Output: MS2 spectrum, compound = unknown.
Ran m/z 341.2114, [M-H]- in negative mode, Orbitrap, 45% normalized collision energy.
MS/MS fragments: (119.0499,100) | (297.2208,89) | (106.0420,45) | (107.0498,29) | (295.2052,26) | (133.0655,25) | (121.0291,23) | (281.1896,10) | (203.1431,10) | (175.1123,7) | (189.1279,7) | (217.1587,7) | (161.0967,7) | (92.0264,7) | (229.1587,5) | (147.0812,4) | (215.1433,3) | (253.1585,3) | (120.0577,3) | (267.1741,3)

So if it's [M-H]-, the molecule itself is 341.2114 + 1.0073 = 342.2187 Da.
5 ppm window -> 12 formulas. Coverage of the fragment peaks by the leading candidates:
C17H31ClN4O +0.1 ppm, 70%
C16H31N4O2P +0.6 ppm, 100%
C15H27FN6O2 +2.1 ppm, 100%
C22H30O3 -2.4 ppm, 100%
Equal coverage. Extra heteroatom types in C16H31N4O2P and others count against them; C22H30O3 stands (-2.4 ppm, RDBE 8).
Product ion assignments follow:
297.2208 C21H29O-, loss of carbon dioxide (CO2)
295.2052 C21H27O-, loss of formic acid (or H2O + CO) (CH2O2)
119.0499 C8H7O-, loss of C14H22O2
107.0498 C7H7O-, loss of C15H22O2
106.0420 C7H6O-, loss of C15H23O2
Substructures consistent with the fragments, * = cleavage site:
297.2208 *c1c(O)cccc1CCCCCCCC=CCC=CCC=C
295.2052 *c1c(O)cccc1CCCCCCCC=CCC=CCC=C
119.0499 *CCc1cccc(O)c1*
107.0498 *Cc1cccc(O)c1*
The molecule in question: 2-Hydroxy-6-pentadeca-8,11,14-trienylbenzoic acid (C22H30O3), SMILES C=CCC=CCC=CCCCCCCCc1cccc(O)c1C(=O)O.
Biosynthetic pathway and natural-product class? Polyketides / Aromatic polyketides / Catechols with side chains
